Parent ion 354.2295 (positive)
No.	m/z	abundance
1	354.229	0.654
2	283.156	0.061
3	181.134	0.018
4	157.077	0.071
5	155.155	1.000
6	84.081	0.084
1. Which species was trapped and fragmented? [M+H]+
2. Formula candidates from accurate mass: C20H27N5O (+1.9 ppm), C16H35NO5S (-3.9 ppm), C14H29F2N5O3 (-4.6 ppm), C17H33F2NO2S (+6.3 ppm), C14H32ClN5O3 (+8.1 ppm); 22 CHNOPSFCl formulas within 10 ppm
3. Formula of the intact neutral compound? C20H27N5O
4. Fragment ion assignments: 157.077 C10H9N2+; 155.155 C9H19N2+; 84.081 C5H10N+
5. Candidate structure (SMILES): O=C(NCc1cnn(-c2ccccc2)c1)N1CCCC1CN1CCCC1
6. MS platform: Bruker timsTOF Pro 2
7. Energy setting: 20 eV
8. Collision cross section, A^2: 191.2
